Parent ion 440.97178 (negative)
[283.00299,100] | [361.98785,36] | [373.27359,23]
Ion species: [M-H]-. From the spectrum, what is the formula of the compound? C17H12Cl2N2O6S. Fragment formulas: 361.98785 C16H9ClNO5S-; 283.00299 C10H7N2O6S-. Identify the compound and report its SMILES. c12cc(OS(C)(=O)=O)ccc1c(NC(N)=O)c(C(=O)c1ccc(Cl)cc1Cl)o2. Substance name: Lirimilast. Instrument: Orbitrap ID-X. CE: 20% (normalized).
